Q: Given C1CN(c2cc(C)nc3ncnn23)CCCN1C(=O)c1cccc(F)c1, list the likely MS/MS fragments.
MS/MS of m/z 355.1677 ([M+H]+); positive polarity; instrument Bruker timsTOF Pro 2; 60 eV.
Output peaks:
tall, >30%:
95.030 [C6H4F+] 123.024 [C7H4FO+]
medium, 5-30%:
109.050 162.078
short, <5%:
74.016 75.023 [C6H3+] 188.093 [C9H10N5+]
CCS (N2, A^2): 175.4
